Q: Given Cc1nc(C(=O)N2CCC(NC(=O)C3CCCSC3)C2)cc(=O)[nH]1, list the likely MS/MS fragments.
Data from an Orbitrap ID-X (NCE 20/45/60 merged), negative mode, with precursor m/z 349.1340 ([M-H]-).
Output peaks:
high [above 30% of base peak]: m/z 349.134 [C16H21N4O3S-],204.078 [C10H10N3O2-],109.040 [C5H5N2O-]
mid [5-30%]: m/z 101.043 [C5H9S-],315.147 [C16H19N4O3-],221.104 [C10H13N4O2-],68.014 [C3H2NO-],41.998 [CNO-]
